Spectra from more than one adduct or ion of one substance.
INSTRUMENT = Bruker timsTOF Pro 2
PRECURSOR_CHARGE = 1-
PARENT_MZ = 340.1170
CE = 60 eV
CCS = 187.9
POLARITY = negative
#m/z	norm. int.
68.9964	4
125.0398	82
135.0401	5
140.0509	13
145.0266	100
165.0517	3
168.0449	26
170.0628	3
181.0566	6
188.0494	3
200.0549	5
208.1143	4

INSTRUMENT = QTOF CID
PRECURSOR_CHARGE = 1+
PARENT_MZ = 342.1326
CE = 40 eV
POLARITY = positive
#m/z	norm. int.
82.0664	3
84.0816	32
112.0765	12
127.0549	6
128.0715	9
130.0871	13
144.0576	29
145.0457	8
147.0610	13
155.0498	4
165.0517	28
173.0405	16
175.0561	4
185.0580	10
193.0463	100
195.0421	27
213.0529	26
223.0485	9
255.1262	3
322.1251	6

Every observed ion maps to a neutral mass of 341.1243 from 340.1170 as [M-H]-, 341.1253 from 342.1326 as [M+H]+.
So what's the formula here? C17H18F3NO3. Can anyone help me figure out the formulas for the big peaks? from the [M-H]- precursor, 165.0517 C10H7F2-; 145.0266 C7H4F3-; 140.0509 C10H6N-; 125.0398 C10H5-; 68.9964 CF3-. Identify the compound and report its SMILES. C1C(C(=O)N2CCC(C)(C(=O)O)C2)C1c1ccccc1C(F)(F)F.
